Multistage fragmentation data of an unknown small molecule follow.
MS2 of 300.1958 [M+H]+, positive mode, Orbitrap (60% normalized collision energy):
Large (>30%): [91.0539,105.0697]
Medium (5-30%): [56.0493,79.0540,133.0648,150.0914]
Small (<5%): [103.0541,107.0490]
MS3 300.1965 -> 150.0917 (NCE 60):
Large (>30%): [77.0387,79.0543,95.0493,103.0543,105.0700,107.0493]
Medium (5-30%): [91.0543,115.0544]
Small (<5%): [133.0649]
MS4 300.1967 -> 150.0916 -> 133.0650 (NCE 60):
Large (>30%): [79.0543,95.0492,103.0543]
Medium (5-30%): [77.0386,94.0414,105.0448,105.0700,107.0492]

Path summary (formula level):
C19H26NO2+ -(C10H14O)-> C9H12NO+ -(H3N)-> C9H9O+
formula	C19H25NO2
smiles	CC(CCc1ccccc1)NC(C)C(O)c1ccc(O)cc1
name	Lopac-N-153
